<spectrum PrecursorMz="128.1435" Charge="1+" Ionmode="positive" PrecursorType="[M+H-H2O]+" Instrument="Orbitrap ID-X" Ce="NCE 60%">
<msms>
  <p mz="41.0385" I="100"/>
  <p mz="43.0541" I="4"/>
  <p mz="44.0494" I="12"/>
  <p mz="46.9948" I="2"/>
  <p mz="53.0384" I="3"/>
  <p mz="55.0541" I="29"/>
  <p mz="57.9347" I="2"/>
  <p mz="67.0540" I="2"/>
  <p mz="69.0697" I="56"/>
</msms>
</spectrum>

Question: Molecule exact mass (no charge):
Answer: 145.1467
Question: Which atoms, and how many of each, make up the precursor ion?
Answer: C8H18N+
Question: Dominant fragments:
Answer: 69.0697 C5H9+; 55.0541 C4H7+; 41.0385 C3H5+
Question: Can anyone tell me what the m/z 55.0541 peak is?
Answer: C4H7+
Question: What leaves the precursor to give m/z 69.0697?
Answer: C3H9N
Question: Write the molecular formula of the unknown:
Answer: C8H19NO
Question: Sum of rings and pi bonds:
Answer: 0
Question: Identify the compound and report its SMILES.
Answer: CC(N)CCCC(C)(C)O
